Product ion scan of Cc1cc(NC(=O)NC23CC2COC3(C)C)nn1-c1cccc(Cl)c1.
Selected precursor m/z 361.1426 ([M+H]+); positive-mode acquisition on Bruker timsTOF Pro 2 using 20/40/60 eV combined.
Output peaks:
+++ >30% at m/z 234.0438 [C11H9ClN3O+] 361.1428 [C18H22ClN4O2+] 128.1079 [C7H14NO+] 110.0973 [C7H12N+].
++ 5-30% at m/z 343.1329 [C18H20ClN4O+] 93.0706 [C7H9+] 164.0275 131.0738 208.0647 [C10H11ClN3+] 95.0736 [C6H9N+] 165.0233.
+ <5% at m/z 111.0815 [C7H11O+] 331.1325 [C17H20ClN4O+] 251.0705 [C11H12ClN4O+] 130.0659 91.0548 [C7H7+] 77.0394 [C6H5+] 191.0377 [C10H8ClN2+] 94.0667 [C6H8N+] 167.0384.
CCS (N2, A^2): 192.2
